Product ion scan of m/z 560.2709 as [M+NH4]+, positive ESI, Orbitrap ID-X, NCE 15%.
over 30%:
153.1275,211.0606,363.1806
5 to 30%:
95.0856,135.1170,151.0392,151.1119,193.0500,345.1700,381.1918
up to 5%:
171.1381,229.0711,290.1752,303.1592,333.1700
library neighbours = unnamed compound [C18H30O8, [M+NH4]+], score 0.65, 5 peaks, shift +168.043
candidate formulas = C29H39N2O4PS (+0.5 ppm), C26H38O12 (+1.4 ppm), C31H32ClFN6 (+1.8 ppm), C39H30N2O (+2.3 ppm), C15H40ClFN10O4S2 (+4.2 ppm); 202 CHNOPSFCl formulas within 5 ppm
formula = C26H38O12
class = Organooxygen compounds / Carbohydrates and carbohydrate conjugates
np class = Terpenoids / Monoterpenoids
groups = lactone; alcohol; glycoside
smiles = CC=C1C(OC2OC(CO)C(O)C(O)C2O)OC=C2C(=O)OC3CC(C(C)CO)C(COC(=O)CC21)C3C
name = Jasminin
